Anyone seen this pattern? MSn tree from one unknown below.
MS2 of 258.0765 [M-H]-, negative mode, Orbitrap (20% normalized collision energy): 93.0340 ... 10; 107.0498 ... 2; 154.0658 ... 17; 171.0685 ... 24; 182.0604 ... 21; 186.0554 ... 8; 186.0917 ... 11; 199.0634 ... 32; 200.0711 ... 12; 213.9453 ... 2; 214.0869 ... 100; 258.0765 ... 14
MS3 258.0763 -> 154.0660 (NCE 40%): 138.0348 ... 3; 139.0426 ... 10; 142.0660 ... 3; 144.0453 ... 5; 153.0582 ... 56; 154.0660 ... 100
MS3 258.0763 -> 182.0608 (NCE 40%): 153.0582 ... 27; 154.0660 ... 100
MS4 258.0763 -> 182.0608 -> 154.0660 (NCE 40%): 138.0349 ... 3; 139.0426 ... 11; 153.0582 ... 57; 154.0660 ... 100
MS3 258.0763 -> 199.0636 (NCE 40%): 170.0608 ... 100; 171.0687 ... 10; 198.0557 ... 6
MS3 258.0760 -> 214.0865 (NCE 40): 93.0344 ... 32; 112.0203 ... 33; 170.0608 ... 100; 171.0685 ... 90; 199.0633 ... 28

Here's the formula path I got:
C14H12NO4- -(C3H4O4)-> C11H8N-
C14H12NO4- -(C2H4O3)-> C12H8NO- -(CO)-> C11H8N-
C14H12NO4- -(C2H3O2)-> C12H9NO2-
C14H12NO4- -(CO2)-> C13H12NO2-
Q: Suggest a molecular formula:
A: C14H13NO4
Q: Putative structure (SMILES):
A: COc1ccc(C)cc1-n1cc(C(=O)O)ccc1=O
